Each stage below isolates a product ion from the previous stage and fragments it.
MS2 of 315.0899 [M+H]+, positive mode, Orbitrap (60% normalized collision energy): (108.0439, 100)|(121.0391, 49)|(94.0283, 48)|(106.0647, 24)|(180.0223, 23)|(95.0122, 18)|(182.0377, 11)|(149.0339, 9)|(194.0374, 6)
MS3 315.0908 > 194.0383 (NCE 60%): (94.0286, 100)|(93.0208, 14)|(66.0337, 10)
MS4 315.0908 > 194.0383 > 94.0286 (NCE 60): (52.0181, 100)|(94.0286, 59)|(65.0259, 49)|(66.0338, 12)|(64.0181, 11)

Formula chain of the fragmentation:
C15H15N4O2S+ -(C7H7NO)-> C8H8N3OS+
Formula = C15H14N4O2S
Smiles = c1(-c2ccco2)nnc(SCC(=O)Nc2ccccc2)n1C
